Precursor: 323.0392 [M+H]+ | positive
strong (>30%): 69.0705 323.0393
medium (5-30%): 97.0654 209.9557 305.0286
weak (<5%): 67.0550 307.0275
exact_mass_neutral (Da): 322.0317. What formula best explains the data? C14H15BrN2O2. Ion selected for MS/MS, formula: C14H16BrN2O2+. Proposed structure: CC1(C(=O)NCc2nc3cc(Br)ccc3o2)CCC1. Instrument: Bruker timsTOF Pro 2. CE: 20 eV. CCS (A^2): 169.3.
